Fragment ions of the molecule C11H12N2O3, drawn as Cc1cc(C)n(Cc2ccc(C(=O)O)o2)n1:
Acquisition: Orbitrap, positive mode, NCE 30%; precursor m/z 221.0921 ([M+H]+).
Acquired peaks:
79.017(0.056) "C5H3O+"
81.033(0.171) "C5H5O+"
97.028(0.092) "C5H5O2+"
97.076(0.040) "C5H9N2+"
125.023(1.000) "C6H5O3+"
